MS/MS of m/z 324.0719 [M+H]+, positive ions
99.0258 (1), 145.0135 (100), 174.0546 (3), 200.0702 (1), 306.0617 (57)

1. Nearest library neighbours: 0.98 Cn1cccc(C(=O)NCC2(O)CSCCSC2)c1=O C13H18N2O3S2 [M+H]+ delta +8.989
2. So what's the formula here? C15H17NO3S2
3. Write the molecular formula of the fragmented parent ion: C15H18NO3S2+
4. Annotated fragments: 306.0617 C15H16NO2S2+; 174.0546 C10H8NO2+; 145.0135 C6H9S2+
5. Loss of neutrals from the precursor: H2O (water) to 306.0617
6. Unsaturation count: 8
7. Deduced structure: O=C(NCC1(O)CSCCSC1)c1cc2ccccc2o1
8. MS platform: Orbitrap ID-X
9. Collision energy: NCE 15
